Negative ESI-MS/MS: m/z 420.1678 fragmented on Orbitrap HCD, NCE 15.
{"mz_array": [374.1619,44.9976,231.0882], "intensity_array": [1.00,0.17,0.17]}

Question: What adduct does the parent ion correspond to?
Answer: [M+HCOO]-
Question: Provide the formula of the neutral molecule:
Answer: C21H21N5O2
Question: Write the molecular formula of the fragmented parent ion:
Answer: C22H22N5O4-
Question: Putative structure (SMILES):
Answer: O=c1c2cnc(N3CCOCC3)nc2ccn1CCc1c[nH]c2ccccc12
